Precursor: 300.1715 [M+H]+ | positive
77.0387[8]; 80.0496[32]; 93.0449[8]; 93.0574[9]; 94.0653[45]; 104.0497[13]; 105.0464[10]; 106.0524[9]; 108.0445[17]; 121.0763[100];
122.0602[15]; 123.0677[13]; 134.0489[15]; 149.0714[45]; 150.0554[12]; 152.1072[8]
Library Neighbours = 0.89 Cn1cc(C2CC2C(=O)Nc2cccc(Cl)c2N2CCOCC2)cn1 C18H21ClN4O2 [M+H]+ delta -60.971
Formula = C17H21N3O2
Fragments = 149.0714 C8H9N2O+; 122.0602 C7H8NO+; 121.0763 C7H9N2+; 94.0653 C6H8N+; 80.0496 C5H6N+
Smiles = CCOc1ccccc1N(C)C(=O)C1CC1c1cnn(C)c1
Instrument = Bruker timsTOF Pro 2
Collision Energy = 40 eV
Ccs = 176.6
